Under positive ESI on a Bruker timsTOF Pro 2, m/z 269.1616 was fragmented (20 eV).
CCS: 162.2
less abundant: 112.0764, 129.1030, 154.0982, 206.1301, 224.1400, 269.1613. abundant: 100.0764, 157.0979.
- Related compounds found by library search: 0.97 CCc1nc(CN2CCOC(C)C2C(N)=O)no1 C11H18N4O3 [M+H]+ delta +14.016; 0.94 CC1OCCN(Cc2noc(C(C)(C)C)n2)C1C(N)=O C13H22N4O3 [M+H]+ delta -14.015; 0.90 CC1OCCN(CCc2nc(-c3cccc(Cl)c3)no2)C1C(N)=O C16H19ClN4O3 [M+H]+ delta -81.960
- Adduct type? [M+H]+
- Determine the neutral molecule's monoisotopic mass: 268.1535
- Possible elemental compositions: C12H20N4O3 (+2.9 ppm), C10H17FN8 (-6.3 ppm), C12H20F4N2 (-7.2 ppm), C12H23ClF2N2 (+9.5 ppm); 11 CHNOPSFCl formulas within 10 ppm
- Write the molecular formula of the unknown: C12H20N4O3
- What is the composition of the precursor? C12H21N4O3+
- Major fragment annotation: 224.1400 C11H18N3O2+; 206.1301 C11H16N3O+; 157.0979 C7H13N2O2+; 154.0982 C7H12N3O+; 129.1030 C6H13N2O+; 112.0764 C6H10NO+; 100.0764 C5H10NO+
- Losses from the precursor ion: CH3NO (formamide (or NH3 + CO)) to 224.1400
- Identify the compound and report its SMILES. CCCc1nc(CN2CCOC(C)C2C(N)=O)no1
- Structure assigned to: (2R,3S)-2-methyl-4-[(5-propyl-1,2,4-oxadiazol-3-yl)methyl]morpholine-3-carboxamide
